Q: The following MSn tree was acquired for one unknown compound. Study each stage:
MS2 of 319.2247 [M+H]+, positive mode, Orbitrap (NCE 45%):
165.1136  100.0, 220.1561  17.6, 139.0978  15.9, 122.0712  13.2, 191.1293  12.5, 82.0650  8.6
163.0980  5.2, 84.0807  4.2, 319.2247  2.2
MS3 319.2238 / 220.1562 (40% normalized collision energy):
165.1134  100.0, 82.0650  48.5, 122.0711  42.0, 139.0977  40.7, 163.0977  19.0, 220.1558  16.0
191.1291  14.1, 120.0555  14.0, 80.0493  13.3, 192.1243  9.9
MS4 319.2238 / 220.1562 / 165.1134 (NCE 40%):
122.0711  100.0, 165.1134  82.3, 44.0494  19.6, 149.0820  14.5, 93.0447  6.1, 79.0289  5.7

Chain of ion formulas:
C16H27N6O+, minus C5H9NO gives C11H18N5+, minus C3H5N gives C8H13N4+
What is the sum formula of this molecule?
C16H26N6O
SMILES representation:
CN(C)c1ccc(N2CCN(CC(=O)N3CCCC3)CC2)nn1
